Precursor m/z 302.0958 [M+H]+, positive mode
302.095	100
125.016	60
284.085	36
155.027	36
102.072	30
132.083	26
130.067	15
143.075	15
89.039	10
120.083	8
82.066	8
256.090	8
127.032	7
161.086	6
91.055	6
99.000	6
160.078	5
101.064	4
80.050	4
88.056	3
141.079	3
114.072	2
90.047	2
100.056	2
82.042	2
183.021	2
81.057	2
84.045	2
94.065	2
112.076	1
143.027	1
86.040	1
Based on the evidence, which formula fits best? C14H17ClFNO3
Functional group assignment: amide; alcohol; benzene ring; pyrrolidine; aryl chloride
Report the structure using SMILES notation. Cc1c(Cl)cccc1OCC(=O)N1CC(F)CC1CO
Which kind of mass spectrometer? Bruker timsTOF Pro 2
CE: 20/40/60 eV combined
Collision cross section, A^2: 168.6
